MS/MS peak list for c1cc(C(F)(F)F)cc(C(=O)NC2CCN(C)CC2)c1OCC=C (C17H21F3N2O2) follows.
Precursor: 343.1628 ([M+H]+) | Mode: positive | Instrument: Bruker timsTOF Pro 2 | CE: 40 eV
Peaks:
mz,intensity,formula
70.0665,8,C4H8N+
82.0662,15,C5H8N+
96.0816,44,C6H10N+
97.0894,43,C6H11N+
98.0973,100,C6H12N+
141.1030,15,C7H13N2O+
153.0517,9,
165.0517,20,
173.0577,15,C9H8F3+
181.0469,9,
189.0165,10,C8H4F3O2+
201.0168,51,C9H4F3O2+
201.0529,19,C10H8F3O+
229.0487,32,C11H8F3O2+
271.0816,7,C13H12F3NO2+
273.0863,7,C12H12F3N2O2+
CCS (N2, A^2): 181.4
